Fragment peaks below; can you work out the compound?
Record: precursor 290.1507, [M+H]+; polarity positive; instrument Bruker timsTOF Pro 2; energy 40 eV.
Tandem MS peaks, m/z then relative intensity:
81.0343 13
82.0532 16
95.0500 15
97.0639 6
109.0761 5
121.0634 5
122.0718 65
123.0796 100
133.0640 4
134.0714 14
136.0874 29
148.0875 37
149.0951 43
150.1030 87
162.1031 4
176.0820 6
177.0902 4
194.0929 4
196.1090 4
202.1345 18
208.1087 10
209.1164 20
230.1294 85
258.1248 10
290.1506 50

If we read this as [M+H]+, the neutral should be 290.1507 - 1.0073 = 289.1434 Da.
For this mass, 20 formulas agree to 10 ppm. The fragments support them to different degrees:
C15H19N3O3 +2.7 ppm, 100%
C9H20N7O2P +6.3 ppm, 99%
C8H16FN9O2 +8.0 ppm, 98%
Given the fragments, C15H19N3O3 is the most plausible formula (+2.7 ppm; RDBE 8).
Peak-by-peak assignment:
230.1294 C13H16N3O+, loss of C2H4O2
202.1345 C12H16N3+, loss of C3H4O3
150.1030 C8H12N3+, loss of C7H8O3
148.0875 C8H10N3+, loss of C7H10O3
136.0874 C7H10N3+, loss of C8H10O3
134.0714 C7H8N3+, loss of C8H12O3
122.0718 C6H8N3+, loss of C9H12O3
95.0500 C6H7O+, loss of C9H13N3O2
81.0343 C5H5O+, loss of C10H15N3O2
Annotation: COC(=O)C1CCc2nnc(CCc3ccco3)n2CC1, C15H19N3O3
